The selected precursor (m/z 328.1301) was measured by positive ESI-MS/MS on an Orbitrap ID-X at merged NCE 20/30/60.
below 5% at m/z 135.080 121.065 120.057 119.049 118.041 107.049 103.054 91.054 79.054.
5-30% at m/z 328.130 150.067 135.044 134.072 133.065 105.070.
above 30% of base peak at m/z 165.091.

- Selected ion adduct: [M+H]+
- Composition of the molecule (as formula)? C17H17N3O4
- Canonical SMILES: COc1ccc(CCn2c(=O)[nH]c3cccnc3c2=O)cc1OC
